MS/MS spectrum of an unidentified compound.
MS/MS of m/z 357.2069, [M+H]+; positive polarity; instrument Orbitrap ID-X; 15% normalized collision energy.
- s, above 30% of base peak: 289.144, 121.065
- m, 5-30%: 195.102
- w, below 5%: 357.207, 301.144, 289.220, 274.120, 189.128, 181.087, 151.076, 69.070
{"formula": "C22H28O4", "smiles": "COc1cc(CCc2ccc(OCC=C(C)C)cc2)cc(OC)c1OC"}
